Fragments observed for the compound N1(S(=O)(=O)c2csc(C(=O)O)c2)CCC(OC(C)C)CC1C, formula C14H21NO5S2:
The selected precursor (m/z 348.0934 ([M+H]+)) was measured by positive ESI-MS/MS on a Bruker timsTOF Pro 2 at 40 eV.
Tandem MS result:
peak_mz <- c(82.995, 126.987, 142.977, 154.990, 190.947, 219.972, 219.976)
I <- c(67, 189, 65, 61, 999, 57, 108)
assignment <- c("C4H3S+", "C5H3O2S+", NA, NA, "C5H3O4S2+", NA, "C6H6NO4S2+")
